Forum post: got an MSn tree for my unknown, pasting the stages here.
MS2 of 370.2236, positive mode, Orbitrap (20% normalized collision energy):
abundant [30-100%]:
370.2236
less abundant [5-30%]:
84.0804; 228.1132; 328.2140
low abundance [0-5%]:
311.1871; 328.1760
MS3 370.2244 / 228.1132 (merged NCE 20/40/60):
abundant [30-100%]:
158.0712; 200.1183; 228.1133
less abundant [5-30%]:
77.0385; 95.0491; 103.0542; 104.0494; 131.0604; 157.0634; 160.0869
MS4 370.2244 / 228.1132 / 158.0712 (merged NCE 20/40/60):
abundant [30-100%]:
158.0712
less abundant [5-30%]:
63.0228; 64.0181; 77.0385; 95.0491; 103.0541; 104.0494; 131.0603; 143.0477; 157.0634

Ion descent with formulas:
C20H28N5O2+, minus C7H14N2O gives C13H14N3O+, minus C4H6O gives C9H8N3+
Question: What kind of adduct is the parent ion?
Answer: [M+H]+
Question: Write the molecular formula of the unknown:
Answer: C20H27N5O2
Question: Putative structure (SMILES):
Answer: CC(=O)NC1CCCN(C(=O)c2cc(C3CC3)nc3c2cnn3C(C)C)C1
